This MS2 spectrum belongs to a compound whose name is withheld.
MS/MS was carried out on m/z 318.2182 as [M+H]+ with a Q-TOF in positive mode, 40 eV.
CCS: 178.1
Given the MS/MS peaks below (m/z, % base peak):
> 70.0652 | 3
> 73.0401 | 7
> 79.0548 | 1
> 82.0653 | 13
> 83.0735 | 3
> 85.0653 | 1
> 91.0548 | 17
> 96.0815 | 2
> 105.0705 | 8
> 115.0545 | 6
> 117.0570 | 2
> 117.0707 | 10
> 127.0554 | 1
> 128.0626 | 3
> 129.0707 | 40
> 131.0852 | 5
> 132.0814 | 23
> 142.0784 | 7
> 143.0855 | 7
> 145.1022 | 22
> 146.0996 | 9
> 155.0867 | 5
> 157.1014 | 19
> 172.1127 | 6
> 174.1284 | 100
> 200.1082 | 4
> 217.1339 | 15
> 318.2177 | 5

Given [M+H]+, one obtains M = 318.2182 - 1.0073 = 317.2109 Da.
Filtering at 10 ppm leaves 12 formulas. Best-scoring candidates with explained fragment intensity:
C11H27N9S -0.3 ppm, 18%
C18H27N3O2 +1.9 ppm, 98%
C8H25F2N9O2 +3.1 ppm, 28%
C11H24FN9O +6.7 ppm, 67%
C13H25F2N7 -9.5 ppm, 27%
Result: C18H27N3O2 explains the most MS/MS signal at +1.9 ppm, RDBE 7.
Consistent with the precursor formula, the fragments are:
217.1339 C13H17N2O+, loss of C5H11NO
174.1284 C12H16N+, loss of C6H12N2O2
157.1014 C12H13+, loss of C6H15N3O2
145.1022 C11H13+, loss of C7H15N3O2
132.0814 C9H10N+, loss of C9H18N2O2
129.0707 C10H9+, loss of C8H19N3O2
117.0707 C9H9+, loss of C9H19N3O2
91.0548 C7H7+, loss of C11H21N3O2
82.0653 C5H8N+, loss of C13H20N2O2
Fragment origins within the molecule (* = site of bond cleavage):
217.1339 *C(=O)N1CCC(CN)(c2ccccc2)CC1
The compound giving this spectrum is 4-(aminomethyl)-N-[(3S)-oxan-3-yl]-4-phenylpiperidine-1-carboxamide, C18H27N3O2, SMILES NCC1(c2ccccc2)CCN(C(=O)NC2CCCOC2)CC1.
